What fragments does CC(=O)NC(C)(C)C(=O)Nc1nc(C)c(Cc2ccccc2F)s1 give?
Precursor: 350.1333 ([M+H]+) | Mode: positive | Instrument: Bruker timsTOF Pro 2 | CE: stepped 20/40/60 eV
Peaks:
over 30%: 223.0713 [C11H12FN2S+]
5 to 30%: 109.0455 [C7H6F+],247.0712 [C13H12FN2S+],332.1237 [C17H19FN3OS+],350.1338 [C17H21FN3O2S+]
up to 5%: 100.0763 [C5H10NO+],263.1023 [C14H16FN2S+]
CCS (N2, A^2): 183.4
